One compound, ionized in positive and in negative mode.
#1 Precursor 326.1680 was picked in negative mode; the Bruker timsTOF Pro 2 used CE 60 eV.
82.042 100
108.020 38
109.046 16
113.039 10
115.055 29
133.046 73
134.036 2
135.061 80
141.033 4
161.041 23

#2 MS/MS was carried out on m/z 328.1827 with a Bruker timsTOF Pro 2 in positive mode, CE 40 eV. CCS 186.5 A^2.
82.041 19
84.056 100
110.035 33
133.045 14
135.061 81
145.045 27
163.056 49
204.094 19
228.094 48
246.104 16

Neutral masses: 327.1753 from 326.1680 as [M-H]-; 327.1754 from 328.1827 as [M+H]+.
Question: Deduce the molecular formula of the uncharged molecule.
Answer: C19H22FN3O
Question: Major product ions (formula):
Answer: from the [M-H]- precursor, 135.061 C9H8F-, 133.046 C9H6F-, 115.055 C9H7-, 108.020 C4H2N3O-, 82.042 C3H4N3-
Question: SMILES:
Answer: O=C(Nc1ccnn1C1CCCCC1)C1CC1c1cccc(F)c1
